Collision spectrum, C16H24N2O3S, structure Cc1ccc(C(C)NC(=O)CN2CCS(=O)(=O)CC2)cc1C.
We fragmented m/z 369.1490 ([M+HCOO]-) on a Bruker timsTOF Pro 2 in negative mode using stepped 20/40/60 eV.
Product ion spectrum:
- 78.986 = 4 (CH3O2S-)
- 205.135 = 40 (C12H17N2O-)
- 217.136 = 2 (C13H17N2O-)
- 231.150 = 20 (C14H19N2O-)
- 259.181 = 12 (C16H23N2O-)
- 323.143 = 100 (C16H23N2O3S-)
